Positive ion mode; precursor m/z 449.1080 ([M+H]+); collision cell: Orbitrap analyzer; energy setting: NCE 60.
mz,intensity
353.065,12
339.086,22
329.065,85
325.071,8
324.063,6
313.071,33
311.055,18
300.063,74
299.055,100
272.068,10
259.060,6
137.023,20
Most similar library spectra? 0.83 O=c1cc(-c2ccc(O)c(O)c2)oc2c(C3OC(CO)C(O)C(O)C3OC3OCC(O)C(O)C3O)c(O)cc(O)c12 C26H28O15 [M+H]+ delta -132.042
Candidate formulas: C21H11F3N8O (-0.2 ppm), C21H20O11 (+0.4 ppm), C13H21F5O11 (+0.7 ppm), C20H22Cl2N6S (+0.8 ppm), C25H21ClN2O2S (-1.1 ppm); 173 CHNOPSFCl formulas within 5 ppm
Which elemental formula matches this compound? C21H20O11
Ring/double-bond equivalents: 12
What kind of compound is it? Phenylpropanoids and polyketides > Flavonoids > Flavonoid glycosides
What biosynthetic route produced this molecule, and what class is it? Shikimates and Phenylpropanoids > Flavonoids > Flavones
Report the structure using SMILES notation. O=c1cc(-c2ccc(O)c(O)c2)oc2c(C3OC(CO)C(O)C(O)C3O)c(O)cc(O)c12
Known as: Orientin
Occurrence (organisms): Passiflora incarnata, Vitex polygama, Trollius chinensis, Retama sphaerocarpa and 89 more
